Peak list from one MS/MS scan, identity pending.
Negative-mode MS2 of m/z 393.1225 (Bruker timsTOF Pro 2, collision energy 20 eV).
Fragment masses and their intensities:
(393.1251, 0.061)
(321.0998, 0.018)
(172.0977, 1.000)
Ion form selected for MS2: [M-H]-
Identify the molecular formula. C19H23ClN2O5
Structure, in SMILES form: O=C(O)CCN(C(=O)C1CCN(c2ccc(Cl)cc2)C1=O)C1CCOCC1
Putative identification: 3-{1-[1-(4-chlorophenyl)-2-oxopyrrolidin-3-yl]-N-(oxan-4-yl)formamido}propanoic acid
